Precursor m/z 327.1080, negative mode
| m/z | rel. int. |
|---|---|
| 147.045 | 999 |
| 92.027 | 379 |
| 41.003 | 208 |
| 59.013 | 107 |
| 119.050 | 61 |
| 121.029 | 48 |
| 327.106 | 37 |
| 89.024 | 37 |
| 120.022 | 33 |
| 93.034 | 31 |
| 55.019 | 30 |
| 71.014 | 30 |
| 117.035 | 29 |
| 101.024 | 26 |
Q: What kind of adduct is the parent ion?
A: [M-H]-
Q: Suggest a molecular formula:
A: C15H20O8
Q: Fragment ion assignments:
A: 147.045 C9H7O2-, 92.027 C6H4O-, 41.003 C2HO-
Q: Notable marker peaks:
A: 59.013 = acetate or sugar cross-ring ion
Q: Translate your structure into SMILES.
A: O=C(CCOC1OC(CO)C(O)C(O)C1O)c1ccc(O)cc1
Q: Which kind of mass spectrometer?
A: Orbitrap ID-X, MSn scans merged into one pseudo-MS2
Q: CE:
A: stepped or merged NCE 15/20/40/60
